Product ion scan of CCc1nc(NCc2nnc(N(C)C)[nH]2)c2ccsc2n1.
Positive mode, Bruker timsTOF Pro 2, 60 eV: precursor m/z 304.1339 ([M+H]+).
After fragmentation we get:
(70.0652,6%) (71.0607,100%) (110.0058,3%) (125.0171,13%) (125.0827,21%)[C5H9N4+] (129.0444,3%) (130.0527,5%) (135.0021,32%)[C6H3N2S+] (136.0207,2%) (163.0332,46%)[C8H7N2S+] (165.0365,9%)[C7H7N3S+] (180.0597,15%)[C8H10N3S+]
